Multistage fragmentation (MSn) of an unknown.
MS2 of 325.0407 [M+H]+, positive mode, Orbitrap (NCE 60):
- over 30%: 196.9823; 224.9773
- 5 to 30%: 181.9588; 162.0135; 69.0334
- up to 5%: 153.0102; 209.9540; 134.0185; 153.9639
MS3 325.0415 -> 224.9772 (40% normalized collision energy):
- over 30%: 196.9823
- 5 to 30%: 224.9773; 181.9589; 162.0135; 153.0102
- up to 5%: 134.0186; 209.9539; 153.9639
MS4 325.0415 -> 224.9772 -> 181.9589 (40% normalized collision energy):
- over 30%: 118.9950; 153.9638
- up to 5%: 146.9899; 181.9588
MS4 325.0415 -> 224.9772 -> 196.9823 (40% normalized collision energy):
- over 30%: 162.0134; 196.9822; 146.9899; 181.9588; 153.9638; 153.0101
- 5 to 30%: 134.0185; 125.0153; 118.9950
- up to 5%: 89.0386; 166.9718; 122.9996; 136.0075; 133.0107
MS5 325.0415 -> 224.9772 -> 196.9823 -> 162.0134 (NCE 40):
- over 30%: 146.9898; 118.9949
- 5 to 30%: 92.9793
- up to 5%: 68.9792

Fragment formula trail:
C14H14ClN2O3S+ -(C4H8N2O)-> C10H6ClO2S+ -(C2H3O)-> C8H3ClOS+
C14H14ClN2O3S+ -(C4H8N2O)-> C10H6ClO2S+ -(CO)-> C9H6ClOS+ -(Cl)-> C9H6OS+
1. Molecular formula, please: C14H13ClN2O3S
2. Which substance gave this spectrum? 3-chloro-N'-(cyclopropylcarbonyl)-6-methoxy-1-benzothiophene-2-carbohydrazide
3. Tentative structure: O=C(NNC(=O)c1sc2cc(OC)ccc2c1Cl)C1CC1
